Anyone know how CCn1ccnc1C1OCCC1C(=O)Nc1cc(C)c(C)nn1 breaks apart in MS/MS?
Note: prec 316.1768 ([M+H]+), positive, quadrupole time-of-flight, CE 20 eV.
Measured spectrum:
124.088, 3 (C6H10N3+)
150.067, 12 (C7H8N3O+)
167.118, 14 (C9H15N2O+)
193.098, 100 (C10H13N2O2+)
220.108, 6 (C11H14N3O2+)
316.177, 31 (C16H22N5O2+)
CCS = 175.7
